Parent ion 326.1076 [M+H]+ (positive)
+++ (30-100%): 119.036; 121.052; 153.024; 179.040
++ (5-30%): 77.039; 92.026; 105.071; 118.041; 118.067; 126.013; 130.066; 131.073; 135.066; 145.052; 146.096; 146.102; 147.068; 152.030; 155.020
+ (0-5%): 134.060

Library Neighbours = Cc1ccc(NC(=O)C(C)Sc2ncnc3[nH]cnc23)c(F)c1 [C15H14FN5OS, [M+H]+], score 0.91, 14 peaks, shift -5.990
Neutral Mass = 325.0997
Candidate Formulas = C11H18F2N3O4P (+0.1 ppm), C8H17ClFN9S (+0.9 ppm), C16H15N5OS (+1.8 ppm), C8H19F4N5S2 (-4.5 ppm); 59 CHNOPSFCl formulas within 10 ppm
Formula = C16H15N5OS
Fragments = 179.040 C7H7N4S+; 153.024 C5H5N4S+; 146.096 C10H12N+; 121.052 C5H5N4+; 119.036 C5H3N4+
Smiles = CC(Sc1ncnc2[nH]cnc12)C(=O)N1CCc2ccccc21
Instrument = Bruker timsTOF Pro 2
Collision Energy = 60 eV
Ccs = 176.8
